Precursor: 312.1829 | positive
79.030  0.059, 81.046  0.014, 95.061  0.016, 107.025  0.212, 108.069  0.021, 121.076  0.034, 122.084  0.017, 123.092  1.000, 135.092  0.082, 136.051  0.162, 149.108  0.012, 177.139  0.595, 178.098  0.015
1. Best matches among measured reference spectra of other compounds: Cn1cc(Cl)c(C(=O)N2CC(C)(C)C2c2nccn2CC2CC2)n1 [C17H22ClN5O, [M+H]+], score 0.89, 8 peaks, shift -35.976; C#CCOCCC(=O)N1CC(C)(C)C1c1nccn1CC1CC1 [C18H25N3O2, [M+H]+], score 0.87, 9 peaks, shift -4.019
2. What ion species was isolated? [M+H]+
3. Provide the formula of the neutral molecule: C17H21N5O
4. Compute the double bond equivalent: 10
5. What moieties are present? amide; imidazole
6. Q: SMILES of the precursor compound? CC1(C)CN(C(=O)c2cccnn2)C1c1nccn1CC1CC1
7. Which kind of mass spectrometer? Bruker timsTOF Pro 2
8. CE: 40 eV
9. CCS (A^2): 172.4
